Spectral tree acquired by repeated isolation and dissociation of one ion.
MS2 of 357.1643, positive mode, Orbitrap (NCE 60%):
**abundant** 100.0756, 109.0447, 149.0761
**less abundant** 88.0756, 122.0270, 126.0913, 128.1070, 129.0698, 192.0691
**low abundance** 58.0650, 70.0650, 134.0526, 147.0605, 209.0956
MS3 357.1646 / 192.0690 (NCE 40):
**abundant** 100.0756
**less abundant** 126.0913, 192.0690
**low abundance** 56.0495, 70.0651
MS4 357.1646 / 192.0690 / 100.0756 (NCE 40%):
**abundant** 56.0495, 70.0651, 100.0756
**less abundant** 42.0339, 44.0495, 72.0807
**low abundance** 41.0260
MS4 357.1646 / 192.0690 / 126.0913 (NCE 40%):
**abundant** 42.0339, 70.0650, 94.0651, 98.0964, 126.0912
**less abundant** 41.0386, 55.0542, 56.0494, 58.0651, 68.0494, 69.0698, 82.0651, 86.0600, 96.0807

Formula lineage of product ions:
C17H26FN2O3S+, minus C10H12FN gives C7H14NO3S+, minus C2H4O2S gives C5H10NO+
C17H26FN2O3S+, minus C10H12FN gives C7H14NO3S+, minus H2O2S gives C7H12NO+
{"adduct": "[M+H]+", "formula": "C17H25FN2O3S", "smiles": "C1CCC(NS(=O)(=O)CCCN2CCOCC2)c2cc(F)ccc21"}
